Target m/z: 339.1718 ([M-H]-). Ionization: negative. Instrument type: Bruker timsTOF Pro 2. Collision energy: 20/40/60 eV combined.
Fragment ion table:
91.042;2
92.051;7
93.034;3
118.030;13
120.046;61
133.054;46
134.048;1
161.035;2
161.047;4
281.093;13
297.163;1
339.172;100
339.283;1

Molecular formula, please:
C20H24N2O3
Candidate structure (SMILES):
COc1ccc(C(NC(=O)c2ccc(NC(C)=O)cc2)C(C)C)cc1
